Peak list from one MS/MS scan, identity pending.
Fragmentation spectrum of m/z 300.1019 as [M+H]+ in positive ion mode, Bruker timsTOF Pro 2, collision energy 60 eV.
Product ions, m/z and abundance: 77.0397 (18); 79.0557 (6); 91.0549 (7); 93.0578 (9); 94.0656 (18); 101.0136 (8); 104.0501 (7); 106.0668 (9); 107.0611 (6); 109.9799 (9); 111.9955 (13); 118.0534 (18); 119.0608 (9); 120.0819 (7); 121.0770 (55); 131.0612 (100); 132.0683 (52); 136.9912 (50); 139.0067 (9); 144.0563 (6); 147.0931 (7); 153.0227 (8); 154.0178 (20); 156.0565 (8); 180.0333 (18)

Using [M+H]+, the arithmetic 300.1019 - 1.0073 gives 299.0946 Da for M.
With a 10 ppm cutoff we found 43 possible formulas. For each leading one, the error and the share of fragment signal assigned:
C11H15FN5O2P -0.4 ppm, 100%
C15H14ClN5 +2.8 ppm, 100%
C12H18ClN5S -8.4 ppm, 98%
Tied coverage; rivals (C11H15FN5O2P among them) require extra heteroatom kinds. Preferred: C15H14ClN5, +2.8 ppm, RDBE 11.
Sub-formulas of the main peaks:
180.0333 C8H7ClN3+, loss of C7H8N2
154.0178 C6H5ClN3+, loss of C9H10N2
139.0067 C6H4ClN2+, loss of C9H11N3
136.9912 C6H2ClN2+, loss of C9H13N3
132.0683 C8H8N2+, loss of C7H7ClN3
131.0612 C8H7N2+, loss of C7H8ClN3
118.0534 C7H6N2+, loss of C8H9ClN3
111.9955 C5H3ClN+, loss of C10H12N4
109.9799 C5HClN+, loss of C10H14N4
Proposed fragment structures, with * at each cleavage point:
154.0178 *N(*)c1ccc(Cl)c(C#N)n1
139.0067 *c1ccc(Cl)c(C#N)n1
136.9912 *c1ccc(Cl)c(C#N)n1
111.9955 *c1ccc(Cl)c(*)n1
Match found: C15H14ClN5 / N#Cc1nc(N2CCCC(c3ccncn3)C2)ccc1Cl
